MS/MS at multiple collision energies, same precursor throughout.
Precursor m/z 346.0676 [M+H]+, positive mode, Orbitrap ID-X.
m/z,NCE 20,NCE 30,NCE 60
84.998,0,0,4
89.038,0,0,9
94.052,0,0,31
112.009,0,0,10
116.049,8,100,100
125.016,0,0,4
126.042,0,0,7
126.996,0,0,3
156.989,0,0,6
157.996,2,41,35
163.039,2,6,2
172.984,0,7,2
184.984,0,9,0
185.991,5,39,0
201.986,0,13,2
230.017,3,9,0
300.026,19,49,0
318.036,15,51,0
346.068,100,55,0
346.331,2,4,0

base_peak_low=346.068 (C16H16N3O2S2+); base_peak_high=116.049 (C8H6N+)
Main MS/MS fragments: 318.036 C14H12N3O2S2+; 300.026 C14H10N3OS2+; 201.986 C6H6N2O2S2+; 185.991 C6H6N2OS2+; 157.996 C5H6N2S2+; 116.049 C8H6N+. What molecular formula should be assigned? C16H15N3O2S2. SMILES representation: CCOC(=O)c1cnc(SC)nc1SCc1ccc(C#N)cc1.
